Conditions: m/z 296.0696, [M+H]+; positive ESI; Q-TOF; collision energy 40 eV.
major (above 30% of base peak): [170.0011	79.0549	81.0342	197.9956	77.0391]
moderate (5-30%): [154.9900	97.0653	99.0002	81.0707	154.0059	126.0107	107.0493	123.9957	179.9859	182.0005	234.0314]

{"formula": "C14H14ClNO4", "name": "3-chloro-5-{7-oxabicyclo[2.2.1]heptane-2-amido}benzoic acid", "smiles": "O=C(O)c1cc(Cl)cc(NC(=O)C2CC3CCC2O3)c1"}
